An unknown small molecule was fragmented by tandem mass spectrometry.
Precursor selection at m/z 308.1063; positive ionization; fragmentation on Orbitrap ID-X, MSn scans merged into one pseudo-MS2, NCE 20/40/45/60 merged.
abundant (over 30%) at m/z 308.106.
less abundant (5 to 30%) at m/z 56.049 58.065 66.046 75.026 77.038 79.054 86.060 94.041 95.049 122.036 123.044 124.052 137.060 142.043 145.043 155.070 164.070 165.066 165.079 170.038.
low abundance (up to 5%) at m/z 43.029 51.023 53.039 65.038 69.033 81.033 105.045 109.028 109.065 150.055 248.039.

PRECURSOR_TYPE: [M+H]+. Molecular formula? C14H17N3O3S. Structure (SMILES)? COc1ccc(C=NNC2=NC(=O)C(C)(C)S2)cc1OC.
